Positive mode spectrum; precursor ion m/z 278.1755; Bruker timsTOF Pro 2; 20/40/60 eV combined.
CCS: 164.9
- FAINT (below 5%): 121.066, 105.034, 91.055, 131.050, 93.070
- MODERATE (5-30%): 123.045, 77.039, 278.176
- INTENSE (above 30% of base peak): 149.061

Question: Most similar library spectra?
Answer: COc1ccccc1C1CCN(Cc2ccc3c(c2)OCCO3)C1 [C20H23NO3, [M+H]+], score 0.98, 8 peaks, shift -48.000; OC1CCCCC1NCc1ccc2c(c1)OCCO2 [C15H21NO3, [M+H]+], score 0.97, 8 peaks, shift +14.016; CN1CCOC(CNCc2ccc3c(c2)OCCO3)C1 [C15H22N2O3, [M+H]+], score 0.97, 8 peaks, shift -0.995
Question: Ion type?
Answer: [M+H]+
Question: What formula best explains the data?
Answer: C16H23NO3
Question: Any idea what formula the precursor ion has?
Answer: C16H24NO3+
Question: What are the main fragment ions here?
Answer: 149.061 C9H9O2+; 123.045 C7H7O2+; 121.066 C8H9O+; 105.034 C7H5O+; 77.039 C6H5+
Question: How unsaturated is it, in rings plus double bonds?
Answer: 6
Question: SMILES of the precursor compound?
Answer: C1COc2cc(CN3CCCC(OCC)C3)ccc2O1
